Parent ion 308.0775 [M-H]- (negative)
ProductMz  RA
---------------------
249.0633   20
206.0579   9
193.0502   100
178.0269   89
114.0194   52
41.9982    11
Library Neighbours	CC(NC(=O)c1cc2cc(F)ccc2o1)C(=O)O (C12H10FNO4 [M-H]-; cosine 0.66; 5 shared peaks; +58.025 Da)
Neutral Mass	309.0849
Formula	C14H15NO7
Fragments	249.0633 C12H11NO5-, 206.0579 C11H10O4-, 193.0502 C10H9O4-, 178.0269 C9H6O4-, 41.9982 CNO-
Smiles	COc1c(O)c(C)cc2oc(NC(C)C(=O)O)c(O)c(=O)c12
Instrument	Orbitrap ID-X
Collision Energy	30% (normalized)
